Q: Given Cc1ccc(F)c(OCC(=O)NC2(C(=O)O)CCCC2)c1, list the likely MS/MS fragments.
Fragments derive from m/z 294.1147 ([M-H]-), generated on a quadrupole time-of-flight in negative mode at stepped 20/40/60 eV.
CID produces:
• 105.0341 → 4;
• 125.0410 → 100;
• 128.0718 → 7;
• 138.0559 → 7;
• 168.0663 → 19;
• 294.1142 → 13
CCS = 168.4
